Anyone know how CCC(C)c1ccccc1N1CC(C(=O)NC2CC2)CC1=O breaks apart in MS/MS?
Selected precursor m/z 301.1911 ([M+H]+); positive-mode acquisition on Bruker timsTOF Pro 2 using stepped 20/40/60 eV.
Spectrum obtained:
{"peak_list": [[77.039,0.11],[79.054,0.06],[106.066,1.00],[120.082,0.09],[132.081,0.42],[140.071,0.15],[147.105,0.16],[160.076,0.08],[162.129,0.59],[245.129,0.50],[301.191,0.23]]}
Collision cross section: 172.7
